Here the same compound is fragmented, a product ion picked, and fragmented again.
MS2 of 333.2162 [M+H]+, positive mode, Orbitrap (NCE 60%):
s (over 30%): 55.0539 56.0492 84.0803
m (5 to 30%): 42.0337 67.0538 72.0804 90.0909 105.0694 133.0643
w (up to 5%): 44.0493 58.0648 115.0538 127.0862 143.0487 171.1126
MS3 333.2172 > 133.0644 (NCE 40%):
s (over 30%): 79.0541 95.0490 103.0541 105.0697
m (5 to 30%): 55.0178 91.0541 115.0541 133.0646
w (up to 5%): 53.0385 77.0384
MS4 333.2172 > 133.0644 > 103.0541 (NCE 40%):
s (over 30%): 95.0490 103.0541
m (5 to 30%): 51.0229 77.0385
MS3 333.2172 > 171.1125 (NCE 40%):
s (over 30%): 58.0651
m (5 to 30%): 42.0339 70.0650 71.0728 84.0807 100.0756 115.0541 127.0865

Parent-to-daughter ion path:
C19H29N2O3+ -(C10H20N2O2)-> C9H9O+ -(CH2O)-> C8H7+
C19H29N2O3+ -(C11H14O)-> C8H15N2O2+
- Anyone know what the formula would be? C19H28N2O3
- Structure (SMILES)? CN(CCCO)C1CCN(C(=O)C2(O)Cc3ccccc3C2)CC1
